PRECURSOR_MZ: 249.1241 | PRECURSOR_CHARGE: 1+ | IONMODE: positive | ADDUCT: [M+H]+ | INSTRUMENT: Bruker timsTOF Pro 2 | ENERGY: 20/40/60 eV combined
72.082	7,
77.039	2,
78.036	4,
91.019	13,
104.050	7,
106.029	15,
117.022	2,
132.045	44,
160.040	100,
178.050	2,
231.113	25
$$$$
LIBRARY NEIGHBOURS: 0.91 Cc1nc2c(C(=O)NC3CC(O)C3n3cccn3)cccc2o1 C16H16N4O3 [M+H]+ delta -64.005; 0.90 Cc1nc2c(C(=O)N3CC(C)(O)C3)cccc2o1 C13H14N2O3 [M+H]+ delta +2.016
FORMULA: C13H16N2O3
DIAGNOSTIC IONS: 77.039 = phenyl
SMILES: Cc1nc2c(C(=O)N(C)C(C)CO)cccc2o1
